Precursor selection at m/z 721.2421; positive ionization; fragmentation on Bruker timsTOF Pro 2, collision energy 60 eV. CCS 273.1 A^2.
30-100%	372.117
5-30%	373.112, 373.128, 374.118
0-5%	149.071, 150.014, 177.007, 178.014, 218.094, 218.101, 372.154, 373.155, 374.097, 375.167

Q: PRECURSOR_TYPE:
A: [2M+Na]+
Q: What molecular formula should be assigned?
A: C17H20FN3O2S
Q: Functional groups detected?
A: urea, benzene ring, piperidine, thiazole, aryl fluoride
Q: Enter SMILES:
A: CC(NC(=O)N1CCC(Oc2ccc(F)cc2)CC1)c1nccs1
